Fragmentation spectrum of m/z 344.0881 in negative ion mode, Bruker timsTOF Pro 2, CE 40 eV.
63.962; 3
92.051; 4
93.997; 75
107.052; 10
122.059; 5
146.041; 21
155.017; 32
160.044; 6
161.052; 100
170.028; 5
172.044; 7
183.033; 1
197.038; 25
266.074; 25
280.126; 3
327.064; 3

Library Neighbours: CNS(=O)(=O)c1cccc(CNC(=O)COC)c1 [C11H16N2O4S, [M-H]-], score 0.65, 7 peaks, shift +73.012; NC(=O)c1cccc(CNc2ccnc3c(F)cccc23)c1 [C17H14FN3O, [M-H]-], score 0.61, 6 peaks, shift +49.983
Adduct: [M-H]-
Neutral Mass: 345.0947
Candidate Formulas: C17H16FN3O2S (+1.9 ppm), C15H21FNO3PS (-2.9 ppm), C22H13F2NO (-3.3 ppm), C19H14F3NO2 (-6.6 ppm), C14H20FN3O2S2 (-7.9 ppm); 83 CHNOPSFCl formulas within 10 ppm
Formula: C17H16FN3O2S
Smiles: CNS(=O)(=O)c1cccc(CNc2ccnc3c(F)cccc23)c1
